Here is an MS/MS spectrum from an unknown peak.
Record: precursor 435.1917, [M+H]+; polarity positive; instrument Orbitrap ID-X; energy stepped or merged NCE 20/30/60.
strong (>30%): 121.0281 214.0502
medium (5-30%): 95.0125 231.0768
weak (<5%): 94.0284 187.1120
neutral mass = 434.1842
precursor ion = C25H27N2O5+
fragments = 214.0502 C12H8NO3+; 121.0281 C7H5O2+; 95.0125 C5H3O2+
formula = C25H26N2O5
rdbe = 14
class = Anilides
groups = amide, methoxy, benzene ring, furan
smiles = C1COCCC1(CNC(=O)c1ccc(NC(=O)c2ccco2)cc1)c1ccc(OC)cc1
